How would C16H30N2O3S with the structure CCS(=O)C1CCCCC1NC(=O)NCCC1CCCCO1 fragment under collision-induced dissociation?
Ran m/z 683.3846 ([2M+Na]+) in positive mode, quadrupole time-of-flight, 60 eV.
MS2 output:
109.038	81 (C5H5N2O+);
120.080	32 (C8H10N+);
165.064	175 (C6H10N2NaO2+);
170.062	100 (C6H13NNaOS+);
177.101	27 (C8H14N2NaO+);
191.119	37 (C11H15N2O+);
217.171	61 (C14H21N2+);
275.173	411 (C14H24N2NaO2+);
325.156	621 (C14H26N2NaO3S+);
353.187	1000 (C16H30N2NaO3S+)
